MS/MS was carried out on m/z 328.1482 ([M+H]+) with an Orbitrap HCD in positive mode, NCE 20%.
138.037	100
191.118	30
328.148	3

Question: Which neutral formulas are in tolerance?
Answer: C18H21N3OS (+1.2 ppm), C10H17N9O4 (+1.8 ppm), C10H25N5O3S2 (+3.2 ppm); 19 CHNOPSFCl formulas within 5 ppm
Question: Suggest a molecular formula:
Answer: C18H21N3OS
Question: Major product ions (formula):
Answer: 191.118 C11H15N2O+, 138.037 C7H8NS+
Question: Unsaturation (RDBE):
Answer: 10
Question: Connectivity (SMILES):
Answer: O=C1CN(Cc2nc3c(s2)CCC3)CCN1Cc1ccccc1
